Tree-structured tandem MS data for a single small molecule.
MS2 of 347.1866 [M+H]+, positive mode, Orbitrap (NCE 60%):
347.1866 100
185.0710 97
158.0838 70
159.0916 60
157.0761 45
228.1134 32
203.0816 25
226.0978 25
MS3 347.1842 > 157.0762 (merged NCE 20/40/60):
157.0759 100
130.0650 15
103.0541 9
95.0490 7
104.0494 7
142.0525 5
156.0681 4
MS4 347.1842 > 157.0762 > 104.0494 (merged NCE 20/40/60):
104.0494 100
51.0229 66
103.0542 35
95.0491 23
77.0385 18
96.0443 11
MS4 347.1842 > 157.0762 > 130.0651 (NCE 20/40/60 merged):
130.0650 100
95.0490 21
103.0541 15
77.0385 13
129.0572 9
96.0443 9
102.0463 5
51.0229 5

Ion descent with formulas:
C21H23N4O+ -(C11H14N2O)-> C10H9N2+ -(C3H3N)-> C7H6N+
C21H23N4O+ -(C11H14N2O)-> C10H9N2+ -(CHN)-> C9H8N+
1. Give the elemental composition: C21H22N4O
2. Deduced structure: O=C(c1cc(-c2ccncc2)cn1C)N1CCN(c2ccccc2)CC1
